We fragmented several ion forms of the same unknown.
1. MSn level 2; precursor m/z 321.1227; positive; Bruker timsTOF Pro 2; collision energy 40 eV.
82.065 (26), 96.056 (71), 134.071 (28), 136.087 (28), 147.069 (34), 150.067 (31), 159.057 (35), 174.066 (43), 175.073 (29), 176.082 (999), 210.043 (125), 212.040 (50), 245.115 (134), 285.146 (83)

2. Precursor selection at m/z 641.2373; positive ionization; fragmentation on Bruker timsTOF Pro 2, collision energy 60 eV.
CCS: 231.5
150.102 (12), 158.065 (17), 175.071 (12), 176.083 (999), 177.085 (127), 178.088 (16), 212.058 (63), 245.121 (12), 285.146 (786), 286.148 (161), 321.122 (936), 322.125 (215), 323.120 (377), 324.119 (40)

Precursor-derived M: 320.1154 from 321.1227 as [M+H]+; 320.1150 from 641.2373 as [2M+H]+.
formula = C14H17ClN6O
fragments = from the [2M+H]+ precursor, 321.122 C14H18ClN6O+, 285.146 C14H17N6O+, 212.058 C9H11ClN3O+, 176.083 C9H10N3O+
smiles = c1(N2CCC(c3nncn3C3CC3)CC2)cn[nH]c(=O)c1Cl
